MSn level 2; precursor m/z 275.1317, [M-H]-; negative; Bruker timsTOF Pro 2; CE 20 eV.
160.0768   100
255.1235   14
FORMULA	C14H17FN4O
SMILES	Cc1nc(CNC(=O)C(C)(C)c2ccccc2F)n[nH]1
